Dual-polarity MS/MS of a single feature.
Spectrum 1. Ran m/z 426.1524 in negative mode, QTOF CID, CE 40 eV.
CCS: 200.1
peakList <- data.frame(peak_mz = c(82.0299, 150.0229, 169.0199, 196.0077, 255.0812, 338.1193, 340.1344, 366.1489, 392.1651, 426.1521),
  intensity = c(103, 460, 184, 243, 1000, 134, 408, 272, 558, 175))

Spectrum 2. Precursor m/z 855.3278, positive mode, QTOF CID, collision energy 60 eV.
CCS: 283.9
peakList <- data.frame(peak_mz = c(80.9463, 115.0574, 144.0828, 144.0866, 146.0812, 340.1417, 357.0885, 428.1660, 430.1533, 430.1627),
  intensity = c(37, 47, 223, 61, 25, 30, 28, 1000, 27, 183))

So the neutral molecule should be 427.1597 from 426.1524 as [M-H]-, 427.1603 from 855.3278 as [2M+H]+.
{"formula": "C19H29N3O4S2", "fragments": "from the [2M+H]+ precursor, 428.1660 C19H30N3O4S2+; 144.0828 C7H14NS+; 115.0574 C6H11S+", "smiles": "S(=O)(=O)(c1cc(NC(=O)CN2CCSCCC2C)ccc1C)N1CCOCC1"}
